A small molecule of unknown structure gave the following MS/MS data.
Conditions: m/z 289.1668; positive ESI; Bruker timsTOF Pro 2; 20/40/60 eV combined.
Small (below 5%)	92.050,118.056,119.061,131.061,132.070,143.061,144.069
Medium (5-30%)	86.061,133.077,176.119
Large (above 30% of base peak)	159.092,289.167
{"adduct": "[M+H]+", "neutral_mass": "288.1586", "precursor_ion": "C15H21N4O2+", "fragments": "176.119 C10H14N3+, 159.092 C10H11N2+, 133.077 C8H9N2+, 131.061 C8H7N2+, 119.061 C7H7N2+, 92.050 C6H6N+, 86.061 C4H8NO+", "formula": "C15H20N4O2", "rdbe": "8", "groups": "amide, secondary amine, benzene ring, morpholine, imidazole", "smiles": "CC(NC(=O)C1COCCN1)c1nc2ccccc2n1C"}
